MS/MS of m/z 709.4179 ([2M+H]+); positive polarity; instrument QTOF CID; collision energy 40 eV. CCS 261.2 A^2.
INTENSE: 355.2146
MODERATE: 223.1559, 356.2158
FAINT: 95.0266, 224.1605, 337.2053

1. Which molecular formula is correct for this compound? C20H26N4O2
2. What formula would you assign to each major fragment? 355.2146 C20H27N4O2+; 223.1559 C11H19N4O+
3. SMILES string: C(Cc1ccccc1)C(=O)N1CCC(NC(=O)c2cn(C(C)C)cn2)C1
